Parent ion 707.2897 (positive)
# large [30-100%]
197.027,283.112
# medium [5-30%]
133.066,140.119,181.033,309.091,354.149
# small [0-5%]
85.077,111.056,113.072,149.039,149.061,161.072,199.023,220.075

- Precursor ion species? [2M+H]+
- Give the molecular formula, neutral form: C16H23N3O4S
- Note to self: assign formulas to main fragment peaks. 140.119 C7H14N3+, 133.066 C9H9O+
- Ring/double-bond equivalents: 7
- Structure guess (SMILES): CCNC(=O)N1CCC(NS(=O)(=O)c2ccc3c(c2)CCCO3)C1
- Identify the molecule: 3-(3,4-dihydro-2H-1-benzopyran-6-sulfonamido)-N-ethylpyrrolidine-1-carboxamide
- Instrument: Bruker timsTOF Pro 2
- Which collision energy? 60 eV
- Collision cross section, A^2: 263.8
